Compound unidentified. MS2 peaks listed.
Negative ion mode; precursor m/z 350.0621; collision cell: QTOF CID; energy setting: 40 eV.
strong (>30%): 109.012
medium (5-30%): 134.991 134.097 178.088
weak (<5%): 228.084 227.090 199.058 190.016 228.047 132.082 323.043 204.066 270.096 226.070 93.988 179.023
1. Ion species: [M-H]-
2. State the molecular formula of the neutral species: C17H18ClNO3S
3. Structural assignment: CC(Cc1ccc(NC(=O)CCc2ccc(Cl)s2)cc1)C(=O)O
